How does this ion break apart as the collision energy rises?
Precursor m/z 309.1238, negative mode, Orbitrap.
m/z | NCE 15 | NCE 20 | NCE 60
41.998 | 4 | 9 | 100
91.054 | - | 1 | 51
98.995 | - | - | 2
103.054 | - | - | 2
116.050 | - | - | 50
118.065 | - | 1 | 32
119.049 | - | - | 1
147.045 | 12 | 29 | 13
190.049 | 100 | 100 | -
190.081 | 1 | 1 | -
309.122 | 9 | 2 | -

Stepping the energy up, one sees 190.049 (C10H8NO3-) lose its lead to 41.998 (CNO-).
Adduct: [M-H]-
Formula: C18H18N2O3
Smiles: O=C(O)C(Cc1ccccc1)NC(=O)N1CCc2ccccc21
